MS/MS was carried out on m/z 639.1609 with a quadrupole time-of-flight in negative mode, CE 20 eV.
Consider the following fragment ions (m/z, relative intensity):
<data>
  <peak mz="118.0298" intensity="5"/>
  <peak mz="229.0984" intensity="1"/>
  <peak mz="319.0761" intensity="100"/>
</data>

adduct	[2M-H]-
formula	C15H16N2O4S
precursor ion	C30H31N4O8S2-
fragments	319.0761 C15H15N2O4S-, 118.0298 C7H4NO-
smiles	CC(Oc1ccccc1C#N)C(=O)NC1(C(=O)O)CCSC1
